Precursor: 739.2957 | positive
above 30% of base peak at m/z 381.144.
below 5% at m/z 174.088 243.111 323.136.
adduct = [2M+Na]+
formula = C19H22N2O5
smiles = COc1cccc(CN(C)C(=O)NCCOc2ccc3c(c2)OCO3)c1
instrument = Bruker timsTOF Pro 2
collision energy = 60 eV
ccs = 255.9
